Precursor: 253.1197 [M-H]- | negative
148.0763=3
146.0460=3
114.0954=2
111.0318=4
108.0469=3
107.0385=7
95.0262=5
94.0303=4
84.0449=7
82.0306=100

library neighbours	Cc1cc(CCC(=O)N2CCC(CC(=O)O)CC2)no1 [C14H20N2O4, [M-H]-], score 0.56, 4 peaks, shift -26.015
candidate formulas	C12H18N2O4 (+1.3 ppm), C13H14N6 (-4.0 ppm), C11H23ClO4 (-5.9 ppm), C12H21ClF2O (+8.2 ppm); 15 CHNOPSFCl formulas within 10 ppm
formula	C12H18N2O4
smiles	c1nc(C)c(C(=O)N(CC(=O)O)CC(C)(C)C)o1
instrument	Bruker timsTOF Pro 2
collision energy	60 eV
ccs	161.3
